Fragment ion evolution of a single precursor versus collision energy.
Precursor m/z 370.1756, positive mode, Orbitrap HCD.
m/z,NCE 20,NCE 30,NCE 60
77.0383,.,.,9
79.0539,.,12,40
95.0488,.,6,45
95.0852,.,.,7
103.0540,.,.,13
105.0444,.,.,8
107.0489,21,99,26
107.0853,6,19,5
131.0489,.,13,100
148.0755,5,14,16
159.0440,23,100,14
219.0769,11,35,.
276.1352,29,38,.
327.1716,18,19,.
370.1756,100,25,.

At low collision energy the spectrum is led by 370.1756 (C20H24N3O4+); at high energy, 131.0489 (C9H7O+) takes over.
{"adduct": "[M+H]+", "fragments": "327.1716 C19H23N2O3+; 276.1352 C14H18N3O3+; 219.0769 C11H11N2O3+; 159.0440 C10H7O2+; 148.0755 C9H10NO+; 131.0489 C9H7O+; 107.0853 C8H11+; 107.0489 C7H7O+", "formula": "C20H23N3O4", "smiles": "N#CC1(CCCN2C(=O)NC3(CCOc4ccccc43)C2=O)CCOCC1"}
